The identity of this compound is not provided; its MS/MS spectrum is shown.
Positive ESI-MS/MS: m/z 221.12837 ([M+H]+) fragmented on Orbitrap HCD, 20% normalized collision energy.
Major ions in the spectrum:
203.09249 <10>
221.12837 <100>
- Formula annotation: C12H16N2O2
- Identified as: 6-(azepan-1-yl)pyridine-3-carboxylic acid
- Write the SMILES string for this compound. C1CCCCCN1c1ccc(C(=O)O)cn1
